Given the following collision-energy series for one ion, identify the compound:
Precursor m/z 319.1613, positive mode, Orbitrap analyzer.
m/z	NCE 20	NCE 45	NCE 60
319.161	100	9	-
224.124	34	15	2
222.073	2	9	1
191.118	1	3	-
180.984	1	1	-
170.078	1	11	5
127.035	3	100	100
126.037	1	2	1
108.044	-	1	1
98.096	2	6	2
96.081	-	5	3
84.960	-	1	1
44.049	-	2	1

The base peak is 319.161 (C18H21F2N2O+) when the collision energy is low and 127.035 (C7H5F2+) when it is high.
Q: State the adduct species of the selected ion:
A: [M+H]+
Q: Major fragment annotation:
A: 224.124 C13H16F2N+; 170.078 C9H10F2N+; 127.035 C7H5F2+
Q: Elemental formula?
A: C18H20F2N2O
Q: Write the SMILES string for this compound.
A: Fc1cccc(F)c1CN1CCCC(COc2ccncc2)C1
